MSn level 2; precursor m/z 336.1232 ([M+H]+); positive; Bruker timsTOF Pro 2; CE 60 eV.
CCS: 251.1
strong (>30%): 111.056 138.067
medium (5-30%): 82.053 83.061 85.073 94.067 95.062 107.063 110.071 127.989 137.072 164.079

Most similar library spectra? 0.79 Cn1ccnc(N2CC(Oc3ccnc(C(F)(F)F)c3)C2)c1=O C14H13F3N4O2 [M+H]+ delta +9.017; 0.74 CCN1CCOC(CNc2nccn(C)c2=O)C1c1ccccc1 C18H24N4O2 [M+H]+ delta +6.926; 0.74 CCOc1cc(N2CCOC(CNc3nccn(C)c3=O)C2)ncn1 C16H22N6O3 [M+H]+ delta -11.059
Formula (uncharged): C15H18ClN5O2
Deduced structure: Cn1ccnc(N2CCC(NC(=O)c3cc(Cl)c[nH]3)CC2)c1=O
State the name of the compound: 4-chloro-N-[1-(4-methyl-3-oxo-3,4-dihydropyrazin-2-yl)piperidin-4-yl]-1H-pyrrole-2-carboxamide
